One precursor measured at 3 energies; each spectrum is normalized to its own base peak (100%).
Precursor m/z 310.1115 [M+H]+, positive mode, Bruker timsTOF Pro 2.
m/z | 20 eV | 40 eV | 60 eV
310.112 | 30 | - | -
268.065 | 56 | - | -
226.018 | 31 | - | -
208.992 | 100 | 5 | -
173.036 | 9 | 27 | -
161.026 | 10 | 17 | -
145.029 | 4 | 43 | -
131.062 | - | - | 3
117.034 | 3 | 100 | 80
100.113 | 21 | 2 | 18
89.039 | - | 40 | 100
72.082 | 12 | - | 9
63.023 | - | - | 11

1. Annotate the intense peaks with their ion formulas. 268.065 C12H14NO4S+; 226.018 C9H8NO4S+; 208.992 C9H5O4S+; 145.029 C9H5O2+; 117.034 C8H5O+; 100.113 C6H14N+; 72.082 C4H10N+
2. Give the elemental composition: C15H19NO4S
3. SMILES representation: N(CCC)(CCC)S(=O)(=O)c1ccc2oc(=O)ccc2c1
